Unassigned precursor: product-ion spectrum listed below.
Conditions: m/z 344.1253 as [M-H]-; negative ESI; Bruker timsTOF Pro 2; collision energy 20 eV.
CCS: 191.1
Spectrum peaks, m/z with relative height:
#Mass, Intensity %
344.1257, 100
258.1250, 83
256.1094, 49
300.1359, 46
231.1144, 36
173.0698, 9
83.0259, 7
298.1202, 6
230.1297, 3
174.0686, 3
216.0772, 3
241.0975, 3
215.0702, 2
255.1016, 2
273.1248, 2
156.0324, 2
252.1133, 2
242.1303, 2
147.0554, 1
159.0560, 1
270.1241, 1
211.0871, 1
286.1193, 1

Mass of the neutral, [M-H]- basis: 344.1253 + 1.0073 = 345.1326 Da
There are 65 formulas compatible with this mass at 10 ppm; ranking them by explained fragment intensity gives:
C17H19N3O5 +0.3 ppm, 92%
C11H20N7O4P +3.3 ppm, 77%
C10H16FN9O4 +4.8 ppm, 75%
Formula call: C17H19N3O5 | +0.3 ppm | RDBE 10
MS2 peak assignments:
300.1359 C16H18N3O3-, loss of carbon dioxide (CO2)
298.1202 C16H16N3O3-, loss of formic acid (or H2O + CO) (CH2O2)
258.1250 C14H16N3O2-, loss of C3H2O3
256.1094 C14H14N3O2-, loss of C3H4O3
230.1297 C13H16N3O-, loss of C4H2O4
174.0686 C9H8N3O-, loss of C8H10O4
83.0259 C3H3N2O-, loss of C14H15NO4
Compound: Cc1nc(-c2cccc(C(=O)N(CC(=O)O)C3CCOCC3)c2)no1; Formula: C17H19N3O5
